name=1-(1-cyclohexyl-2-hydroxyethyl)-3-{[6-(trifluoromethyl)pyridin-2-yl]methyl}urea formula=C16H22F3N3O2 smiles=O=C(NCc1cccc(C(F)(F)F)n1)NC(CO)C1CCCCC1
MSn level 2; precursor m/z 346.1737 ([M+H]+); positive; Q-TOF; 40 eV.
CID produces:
67.0542,3 [C5H7+]
109.1015,8 [C8H13+]
140.0313,2
144.1393,3 [C8H18NO+]
160.0374,100 [C7H5F3N+]
177.0639,94 [C7H8F3N2+]
203.0428,5 [C8H6F3N2O+]
CCS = 180.2
